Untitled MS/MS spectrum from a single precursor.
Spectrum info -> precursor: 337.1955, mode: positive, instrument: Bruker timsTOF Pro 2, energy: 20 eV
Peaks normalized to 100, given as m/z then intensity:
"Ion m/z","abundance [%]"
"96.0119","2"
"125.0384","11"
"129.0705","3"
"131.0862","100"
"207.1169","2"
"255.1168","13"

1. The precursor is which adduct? [M+H]+
2. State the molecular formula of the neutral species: C18H28N2O2S
3. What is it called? N-methyl-N-[methyl(1,2,3,4-tetrahydronaphthalen-2-yl)sulfamoyl]cyclohexanamine
4. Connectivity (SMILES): CN(C1CCCCC1)S(=O)(=O)N(C)C1CCc2ccccc2C1
